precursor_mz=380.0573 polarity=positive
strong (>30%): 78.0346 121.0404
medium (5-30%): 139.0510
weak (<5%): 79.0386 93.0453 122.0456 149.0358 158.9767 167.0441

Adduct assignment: [M+H]+. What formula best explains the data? C17H15Cl2N3O3. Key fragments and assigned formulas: 121.0404 C6H5N2O+; 78.0346 C5H4N+. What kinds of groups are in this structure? amide; benzene ring; pyridine; pyrrolidine; aryl chloride. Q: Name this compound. 6-[3-(3,4-dichlorophenoxy)pyrrolidine-1-carbonyl]pyridine-3-carboxamide. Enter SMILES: NC(=O)c1ccc(C(=O)N2CCC(Oc3ccc(Cl)c(Cl)c3)C2)nc1. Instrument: Bruker timsTOF Pro 2. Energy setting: 60 eV. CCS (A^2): 180.9.
